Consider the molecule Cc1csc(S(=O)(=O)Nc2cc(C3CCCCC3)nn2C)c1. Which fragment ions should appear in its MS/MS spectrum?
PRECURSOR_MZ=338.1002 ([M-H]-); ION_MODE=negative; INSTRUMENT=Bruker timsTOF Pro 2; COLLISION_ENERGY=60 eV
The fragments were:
96.0046[6] C5H4S-
97.0124[100] C5H5S-
111.0149[3]
160.9735[8] C5H5O2S2-
338.1006[2] C15H20N3O2S2-
